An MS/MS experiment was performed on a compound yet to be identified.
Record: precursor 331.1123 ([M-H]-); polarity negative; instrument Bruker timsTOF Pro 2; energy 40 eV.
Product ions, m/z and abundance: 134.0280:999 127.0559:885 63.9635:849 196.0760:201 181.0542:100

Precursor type [M-H]-; M(neutral) = 331.1123 + 1.0073 = 332.1196 Da.
Elemental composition C17H20N2O3S (+0.3 ppm, RDBE 9), picked from 72 formulas within 10 ppm.
Product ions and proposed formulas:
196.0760 C13H10NO-, loss of C4H9NO2S
181.0542 C12H7NO-, loss of C5H12NO2S
134.0280 C4H8NO2S-, loss of C13H11NO
127.0559 C10H7-, loss of C7H12N2O3S
63.9635 O2S-, loss of C17H19N2O
Assigned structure CC(NC(=O)N1CCS(=O)(=O)CC1)c1cccc2ccccc12; molecular formula C17H20N2O3S.
